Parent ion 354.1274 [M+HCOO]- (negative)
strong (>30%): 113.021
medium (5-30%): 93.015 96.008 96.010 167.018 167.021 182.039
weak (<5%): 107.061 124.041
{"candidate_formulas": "C15H17F2N3O2 (+1.0 ppm), C13H22F2NO3P (-4.3 ppm), C11H24N3O3PS (+5.2 ppm); 31 CHNOPSFCl formulas within 10 ppm", "formula": "C15H17F2N3O2", "precursor_ion": "C16H18F2N3O4-", "smiles": "CCc1cc(CNC(=O)NC(C)c2ccc(F)c(F)c2)on1", "instrument": "Bruker timsTOF Pro 2", "collision_energy": "60 eV", "ccs": "182.8"}
